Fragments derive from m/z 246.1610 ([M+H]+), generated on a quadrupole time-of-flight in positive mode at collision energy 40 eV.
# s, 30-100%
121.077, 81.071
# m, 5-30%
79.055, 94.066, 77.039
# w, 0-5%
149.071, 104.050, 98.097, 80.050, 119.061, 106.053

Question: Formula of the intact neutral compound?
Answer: C14H19N3O
Question: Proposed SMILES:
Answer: O=C(NC1CC2CC2C1)C1CCc2cn[nH]c2C1
